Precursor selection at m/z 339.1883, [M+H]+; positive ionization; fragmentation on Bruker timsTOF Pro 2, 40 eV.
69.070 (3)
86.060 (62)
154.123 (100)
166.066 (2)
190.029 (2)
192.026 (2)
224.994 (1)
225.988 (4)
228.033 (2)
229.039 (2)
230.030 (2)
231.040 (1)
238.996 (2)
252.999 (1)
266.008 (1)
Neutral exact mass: 338.1806. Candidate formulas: C18H24F2N2O2 (+1.3 ppm), C13H22N8O3 (-1.4 ppm), C13H24F6N2O (+5.1 ppm); 35 CHNOPSFCl formulas within 10 ppm. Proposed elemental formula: C18H24F2N2O2. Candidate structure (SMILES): CC(F)(F)c1cccc(NC(=O)C2COCCN2CC2CCC2)c1.
